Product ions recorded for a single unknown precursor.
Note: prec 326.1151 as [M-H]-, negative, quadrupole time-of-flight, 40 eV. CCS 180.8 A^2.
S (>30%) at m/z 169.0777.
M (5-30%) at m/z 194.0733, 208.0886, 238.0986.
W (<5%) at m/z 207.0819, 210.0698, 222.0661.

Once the [M-H]- adduct is accounted for, M = 326.1151 + 1.0073 = 327.1224 Da.
formula_candidates=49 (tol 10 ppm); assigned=C17H17N3O4; error=+1.4 ppm; rdbe=11
Annotated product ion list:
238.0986 C14H12N3O-, loss of C3H4O3
208.0886 C13H10N3-, loss of C4H6O4
194.0733 C12H8N3-, loss of C5H8O4
169.0777 C11H9N2-, loss of C6H7NO4
Substructure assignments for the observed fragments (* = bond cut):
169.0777 *c1cnc(-c2ccccc2)nc1C
Pretty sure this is 4-(4-methyl-2-phenylpyrimidine-5-carbonyl)morpholine-2-carboxylic acid, C17H17N3O4, SMILES Cc1nc(-c2ccccc2)ncc1C(=O)N1CCOC(C(=O)O)C1.
